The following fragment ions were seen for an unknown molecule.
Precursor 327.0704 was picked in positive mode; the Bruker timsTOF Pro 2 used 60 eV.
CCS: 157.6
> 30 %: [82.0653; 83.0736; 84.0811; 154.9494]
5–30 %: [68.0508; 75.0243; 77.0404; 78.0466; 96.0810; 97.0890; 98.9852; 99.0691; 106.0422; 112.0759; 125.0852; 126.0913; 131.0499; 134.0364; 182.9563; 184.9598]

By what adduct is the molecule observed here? [M+H]+. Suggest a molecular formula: C14H19BrN2O2. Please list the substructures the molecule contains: amide; secondary amine; benzene ring; pyrrolidine; aryl bromide. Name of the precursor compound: 2-(3-bromophenoxy)-1-{2-[(methylamino)methyl]pyrrolidin-1-yl}ethan-1-one. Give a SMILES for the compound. CNCC1CCCN1C(=O)COc1cccc(Br)c1.
